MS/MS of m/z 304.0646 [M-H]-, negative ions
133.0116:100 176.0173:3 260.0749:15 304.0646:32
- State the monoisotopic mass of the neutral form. 305.0722
- Which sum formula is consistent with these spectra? C15H15NO4S
- Identify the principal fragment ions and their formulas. 260.0749 C14H14NO2S-, 176.0173 C9H6NOS-, 133.0116 C8H5S-
- Annotated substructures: carboxylic acid, amide, methoxy, benzene ring, pyrrolidine, thiophene
- Connectivity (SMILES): COC1(C(=O)O)CCN(C(=O)c2csc3ccccc23)C1
- MS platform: Bruker timsTOF Pro 2
- Collision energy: stepped 20/40/60 eV
- Collision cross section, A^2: 250.9
